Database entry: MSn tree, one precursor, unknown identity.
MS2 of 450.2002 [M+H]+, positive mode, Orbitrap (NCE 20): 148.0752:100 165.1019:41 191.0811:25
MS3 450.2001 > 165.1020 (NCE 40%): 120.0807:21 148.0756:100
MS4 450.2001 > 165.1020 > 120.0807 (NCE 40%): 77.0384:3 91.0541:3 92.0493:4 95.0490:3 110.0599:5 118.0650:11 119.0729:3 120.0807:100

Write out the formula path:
C23H27F3N3O3+ -(C14H14F3NO2)-> C9H13N2O+ -(CH3NO)-> C8H10N+
Molecular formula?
C23H26F3N3O3
Can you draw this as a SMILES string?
O=C(NCc1cc2c([nH]c1=O)CCC2)NC(c1cccc(C(F)(F)F)c1)C1CCOCC1
